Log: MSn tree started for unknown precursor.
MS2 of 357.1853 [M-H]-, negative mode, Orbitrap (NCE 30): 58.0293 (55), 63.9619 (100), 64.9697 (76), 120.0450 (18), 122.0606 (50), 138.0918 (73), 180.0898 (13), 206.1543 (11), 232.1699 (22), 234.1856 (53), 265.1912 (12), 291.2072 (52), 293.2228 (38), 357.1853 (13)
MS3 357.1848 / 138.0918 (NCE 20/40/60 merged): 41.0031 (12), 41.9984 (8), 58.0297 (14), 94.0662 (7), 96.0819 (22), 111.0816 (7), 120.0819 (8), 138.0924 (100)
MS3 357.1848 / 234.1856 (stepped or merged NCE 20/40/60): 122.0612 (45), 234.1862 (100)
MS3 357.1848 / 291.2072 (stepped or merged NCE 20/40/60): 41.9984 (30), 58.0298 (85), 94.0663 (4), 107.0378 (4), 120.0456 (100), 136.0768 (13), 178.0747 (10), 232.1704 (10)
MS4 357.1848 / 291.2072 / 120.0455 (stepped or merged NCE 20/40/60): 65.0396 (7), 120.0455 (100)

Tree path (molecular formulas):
C17H29N2O4S-, minus C9H17NO3S gives C8H12NO-
C17H29N2O4S-, minus C2H5NO3S gives C15H24NO-
C17H29N2O4S-, minus H2O2S gives C17H27N2O2-, minus C10H21NO gives C7H6NO-
Formula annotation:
C17H30N2O4S
Structural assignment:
CC(=O)N1CC2(C1)C(C(=O)NC(C)(C)CC(C)(C)C)CCS2(=O)=O
